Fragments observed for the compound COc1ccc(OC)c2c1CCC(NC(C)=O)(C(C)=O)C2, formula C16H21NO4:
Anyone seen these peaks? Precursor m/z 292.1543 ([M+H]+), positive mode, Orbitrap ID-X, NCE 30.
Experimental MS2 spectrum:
43.0179	17	C2H3O+
60.0443	6	C2H6NO+
174.0678	5	C11H10O2+
176.0832	3	C11H12O2+
189.0910	100	C12H13O2+
191.1065	25	C12H15O2+
204.1020	7	C12H14NO2+
215.1070	3	C14H15O2+
232.1331	7	C14H18NO2+
233.1172	33	C14H17O3+
250.1438	36	C14H20NO3+
292.1542	3	C16H22NO4+
